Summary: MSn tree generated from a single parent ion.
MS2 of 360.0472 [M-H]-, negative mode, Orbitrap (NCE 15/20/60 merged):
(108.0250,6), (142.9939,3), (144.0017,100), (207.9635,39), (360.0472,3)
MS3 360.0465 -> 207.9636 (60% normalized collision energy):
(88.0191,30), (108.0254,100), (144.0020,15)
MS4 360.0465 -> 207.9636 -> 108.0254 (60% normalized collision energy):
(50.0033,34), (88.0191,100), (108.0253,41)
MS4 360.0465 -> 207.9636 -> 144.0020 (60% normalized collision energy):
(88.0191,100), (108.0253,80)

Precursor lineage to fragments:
C15H16ClFNO4S- -(C9H12O2)-> C6H4ClFNO2S- -(ClHO2S)-> C6H3FN-
C15H16ClFNO4S- -(C9H12O2)-> C6H4ClFNO2S- -(O2S)-> C6H4ClFN-
1. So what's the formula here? C15H17ClFNO4S
2. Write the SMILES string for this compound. CCOC(=O)C1=CCCCC1S(=O)(=O)Nc1ccc(F)cc1Cl
